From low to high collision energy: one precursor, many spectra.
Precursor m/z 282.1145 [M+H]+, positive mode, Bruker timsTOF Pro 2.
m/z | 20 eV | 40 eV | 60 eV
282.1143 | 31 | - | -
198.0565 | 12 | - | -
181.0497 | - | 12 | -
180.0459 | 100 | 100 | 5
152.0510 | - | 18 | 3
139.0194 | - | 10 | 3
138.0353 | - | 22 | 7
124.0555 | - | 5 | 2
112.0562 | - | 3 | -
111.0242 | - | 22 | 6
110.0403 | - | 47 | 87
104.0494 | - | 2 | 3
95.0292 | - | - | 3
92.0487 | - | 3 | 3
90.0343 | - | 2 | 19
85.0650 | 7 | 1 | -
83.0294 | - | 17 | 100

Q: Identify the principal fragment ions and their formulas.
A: 198.0565 C9H9FNO3+; 180.0459 C9H7FNO2+; 152.0510 C8H7FNO+; 138.0353 C7H5FNO+; 111.0242 C6H4FO+; 110.0403 C6H5FN+; 90.0343 C6H4N+
Q: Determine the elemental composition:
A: C14H16FNO4
Q: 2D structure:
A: CC(=O)Nc1ccc(F)c(C(=O)OCC2(C)COC2)c1
